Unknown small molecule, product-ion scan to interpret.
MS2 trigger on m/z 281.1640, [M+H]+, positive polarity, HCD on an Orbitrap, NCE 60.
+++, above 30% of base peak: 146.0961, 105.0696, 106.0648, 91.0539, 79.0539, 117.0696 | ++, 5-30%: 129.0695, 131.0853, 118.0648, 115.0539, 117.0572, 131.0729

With [M+H]+ as the ion type, we get M = 281.1640 - 1.0073 = 280.1567.
Elemental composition C18H20N2O (-3.0 ppm, RDBE 10), picked from 7 formulas within 5 ppm.
My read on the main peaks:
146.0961 C10H12N+, loss of C8H9NO
131.0853 C10H11+, loss of C8H10N2O
129.0695 C10H9+, loss of C8H12N2O
118.0648 C8H8N+, loss of C10H13NO
117.0696 C9H9+, loss of C9H12N2O
106.0648 C7H8N+, loss of C11H13NO
105.0696 C8H9+, loss of C10H12N2O
91.0539 C7H7+, loss of C11H14N2O; benzyl/tropylium
79.0539 C6H7+, loss of C12H14N2O
Interpreted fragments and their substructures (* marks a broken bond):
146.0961 *N1CCCc2ccccc2C1
131.0853 *CCCc1ccccc1C*
129.0695 *CCCc1ccccc1C*
106.0648 *C(N)c1ccccc1
In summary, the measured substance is c12ccccc1CCCN(C(=O)C(N)c1ccccc1)C2, of composition C18H20N2O.
